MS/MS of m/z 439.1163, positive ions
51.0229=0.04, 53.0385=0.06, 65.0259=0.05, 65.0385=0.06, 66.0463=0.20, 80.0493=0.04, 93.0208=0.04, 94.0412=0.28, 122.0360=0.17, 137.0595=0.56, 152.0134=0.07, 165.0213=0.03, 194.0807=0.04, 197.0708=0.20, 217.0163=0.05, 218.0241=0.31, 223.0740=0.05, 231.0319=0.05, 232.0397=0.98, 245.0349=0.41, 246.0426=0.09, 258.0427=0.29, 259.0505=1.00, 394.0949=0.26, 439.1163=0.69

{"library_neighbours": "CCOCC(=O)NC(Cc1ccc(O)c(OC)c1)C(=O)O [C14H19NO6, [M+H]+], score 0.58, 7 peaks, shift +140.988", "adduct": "[M+H]+", "neutral_mass": "438.1095", "formula": "C22H19ClN4O4", "fragments": "394.0949 C21H17ClN3O3+, 258.0427 C13H9ClN3O+, 137.0595 C8H9O2+", "groups": "amide, methoxy, aniline nitrogen, benzene ring, pyridine, aryl chloride", "smiles": "COc1cc(CNc2ccc(Cl)c(-c3nc4ncccc4o3)c2)ccc1OCC(N)=O", "name": "2-{4-[(4-chloro-3-[1,3]oxazolo[4,5-b]pyridin-2-ylanilino)methyl]-2-methoxyphenoxy}acetamide", "instrument": "Orbitrap ID-X, MSn scans merged into one pseudo-MS2", "collision_energy": "merged NCE 15/20/40/45/60"}
